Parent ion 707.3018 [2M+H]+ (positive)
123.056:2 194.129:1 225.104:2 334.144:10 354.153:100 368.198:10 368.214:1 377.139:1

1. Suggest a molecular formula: C16H18F3N5O
2. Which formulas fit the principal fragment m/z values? 354.153 C16H19F3N5O+
3. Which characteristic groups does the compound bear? amide; piperidine; imidazole; trifluoromethyl
4. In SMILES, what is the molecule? Cc1nnccc1C(=O)N1CCCC(c2nc(C(F)(F)F)cn2C)C1
5. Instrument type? Bruker timsTOF Pro 2
6. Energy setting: stepped 20/40/60 eV
7. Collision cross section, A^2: 255.7
